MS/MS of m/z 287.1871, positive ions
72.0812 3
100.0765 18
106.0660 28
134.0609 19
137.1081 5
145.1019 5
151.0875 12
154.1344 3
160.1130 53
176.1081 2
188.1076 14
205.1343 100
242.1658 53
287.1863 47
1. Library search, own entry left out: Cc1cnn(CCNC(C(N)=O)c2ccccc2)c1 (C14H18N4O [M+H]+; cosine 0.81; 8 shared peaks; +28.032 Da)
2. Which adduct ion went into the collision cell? [M+H]+
3. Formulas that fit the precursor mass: C16H22N4O (+1.6 ppm), C15H27ClN2O (-4.8 ppm), C9H19FN10 (+7.0 ppm); 10 CHNOPSFCl formulas within 10 ppm
4. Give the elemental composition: C16H22N4O
5. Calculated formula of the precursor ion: C16H23N4O+
6. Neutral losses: CH3NO (formamide (or NH3 + CO)) to 242.1658
7. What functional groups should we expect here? amide; secondary amine; benzene ring; pyrazole
8. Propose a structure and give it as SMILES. c1cccc(C(NC(C)C(C)n2cc(C)cn2)C(N)=O)c1
9. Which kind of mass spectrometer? Bruker timsTOF Pro 2
10. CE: 20 eV
11. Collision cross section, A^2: 166.4
